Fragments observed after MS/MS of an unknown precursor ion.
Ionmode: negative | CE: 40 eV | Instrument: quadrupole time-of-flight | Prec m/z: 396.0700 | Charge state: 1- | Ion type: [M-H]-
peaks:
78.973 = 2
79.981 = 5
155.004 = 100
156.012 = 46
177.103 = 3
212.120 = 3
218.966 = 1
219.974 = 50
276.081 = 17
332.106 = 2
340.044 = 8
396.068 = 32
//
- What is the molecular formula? C16H19N3O5S2
- Which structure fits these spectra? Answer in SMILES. CCC(=O)Nc1cccc(NS(=O)(=O)c2cccc(S(N)(=O)=O)c2)c1C
